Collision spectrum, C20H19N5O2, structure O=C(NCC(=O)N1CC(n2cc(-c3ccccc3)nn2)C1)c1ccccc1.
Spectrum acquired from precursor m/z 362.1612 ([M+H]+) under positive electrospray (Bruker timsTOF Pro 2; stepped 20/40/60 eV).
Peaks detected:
77.040 [13%] C6H5+
91.055 [11%]
103.055 [2%]
105.034 [69%] C7H5O+
117.058 [3%] C8H7N+
118.066 [3%] C8H8N+
130.066 [5%]
134.061 [10%] C8H8NO+
144.081 [4%]
146.072 [100%] C8H8N3+
156.081 [3%]
162.056 [16%] C9H8NO2+
173.108 [3%] C11H13N2+
201.114 [49%] C11H13N4+
CCS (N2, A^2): 185.1
